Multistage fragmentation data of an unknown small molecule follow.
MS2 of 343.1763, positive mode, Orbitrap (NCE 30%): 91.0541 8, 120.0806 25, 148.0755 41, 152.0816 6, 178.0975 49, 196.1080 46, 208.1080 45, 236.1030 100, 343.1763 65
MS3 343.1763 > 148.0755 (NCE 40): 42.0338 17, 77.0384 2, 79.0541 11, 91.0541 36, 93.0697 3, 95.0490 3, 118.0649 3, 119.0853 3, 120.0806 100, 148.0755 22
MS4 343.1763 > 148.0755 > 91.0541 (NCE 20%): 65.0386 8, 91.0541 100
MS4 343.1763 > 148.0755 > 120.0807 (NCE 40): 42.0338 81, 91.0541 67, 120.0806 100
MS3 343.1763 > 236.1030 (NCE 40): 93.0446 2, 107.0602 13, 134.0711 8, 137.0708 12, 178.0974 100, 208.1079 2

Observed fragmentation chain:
C18H23N4O3+ -(C9H13N3O2)-> C9H10NO+ -(C2H3NO)-> C7H7+
C18H23N4O3+ -(C9H13N3O2)-> C9H10NO+ -(CO)-> C8H10N+
C18H23N4O3+ -(C7H9N)-> C11H14N3O3+
What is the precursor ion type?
[M+H]+
Assigned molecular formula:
C18H22N4O3
Compound:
N-METHYL-2-[4-METHYL-2-(MORPHOLIN-4-YL)-6-OXO-1,6-DIHYDROPYRIMIDIN-1-YL]-N-PHENYLACETAMIDE
Which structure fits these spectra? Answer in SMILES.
Cc1cc(=O)n(CC(=O)N(C)c2ccccc2)c(N2CCOCC2)n1
